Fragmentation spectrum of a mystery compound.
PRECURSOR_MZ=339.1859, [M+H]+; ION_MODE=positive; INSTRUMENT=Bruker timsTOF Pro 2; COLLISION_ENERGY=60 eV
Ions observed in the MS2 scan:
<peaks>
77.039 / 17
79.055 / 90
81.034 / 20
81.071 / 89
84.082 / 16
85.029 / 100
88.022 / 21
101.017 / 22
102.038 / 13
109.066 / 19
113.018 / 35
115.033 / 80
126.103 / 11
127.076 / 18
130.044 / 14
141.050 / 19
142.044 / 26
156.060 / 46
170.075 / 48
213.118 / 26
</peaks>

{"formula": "C16H26N4O2S", "smiles": "CCc1nsc(N2CCCN(C(=O)CCC3CCCO3)CC2)n1"}
